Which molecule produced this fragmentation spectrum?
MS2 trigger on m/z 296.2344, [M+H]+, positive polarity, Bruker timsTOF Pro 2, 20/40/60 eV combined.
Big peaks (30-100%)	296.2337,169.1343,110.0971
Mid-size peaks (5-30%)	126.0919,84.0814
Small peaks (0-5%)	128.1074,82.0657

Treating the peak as [M+H]+ leaves a neutral of 296.2344 - 1.0073 = 295.2271 Da.
My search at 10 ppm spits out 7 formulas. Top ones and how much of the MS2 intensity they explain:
C9H29N9S +1.6 ppm, 8%
C16H29N3O2 +3.9 ppm, 100%
C11H27F2N7 -8.4 ppm, 8%
C21H29N -9.7 ppm, 29%
Peak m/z 169.1343 is consistent with C9H17N2O+, a subformula of C16H29N3O2 but not of C21H29N.
Fragments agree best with C16H29N3O2, which has 4 rings plus double bonds and a +3.9 ppm error.
Fragment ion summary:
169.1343 C9H17N2O+, loss of C7H13NO
126.0919 C7H12NO+, loss of C9H18N2O
110.0971 C7H12N+, loss of C9H18N2O2
84.0814 C5H10N+, loss of C11H20N2O2; tetrahydropyridinium (piperidine type)
Which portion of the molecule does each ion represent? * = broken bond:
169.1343 *C(C)N1CCCC(NC(C)=O)C1
126.0919 *C(=O)N1CCCCCC1
110.0971 *C1CCCN(C(*)C)C1
84.0814 *C1CCCN(*)C1
Structure: CC(=O)NC1CCCN(C(C)C(=O)N2CCCCCC2)C1 (C16H29N3O2).
